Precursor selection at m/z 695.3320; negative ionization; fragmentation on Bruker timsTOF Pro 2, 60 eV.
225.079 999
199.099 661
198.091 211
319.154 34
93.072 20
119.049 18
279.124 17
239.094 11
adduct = [2M-H]-
formula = C19H20N6O
fragments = 319.154 C19H19N4O-; 225.079 C12H9N4O-; 199.099 C11H11N4-
rdbe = 13
smiles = C#CCCC1(CCC(=O)Nc2cccc(-c3nc(C4CC4)n[nH]3)c2)N=N1
